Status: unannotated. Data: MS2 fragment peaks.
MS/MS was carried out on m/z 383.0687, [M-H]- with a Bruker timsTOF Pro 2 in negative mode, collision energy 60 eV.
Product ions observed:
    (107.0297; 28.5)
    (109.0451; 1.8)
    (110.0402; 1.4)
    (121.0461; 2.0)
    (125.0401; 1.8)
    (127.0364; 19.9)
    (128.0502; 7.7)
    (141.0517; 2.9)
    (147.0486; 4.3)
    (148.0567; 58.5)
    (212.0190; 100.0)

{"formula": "C17H15F3N2O3S", "smiles": "Cc1cc(S(=O)(=O)NC2CCN(c3ccccc3F)C2=O)c(F)cc1F"}
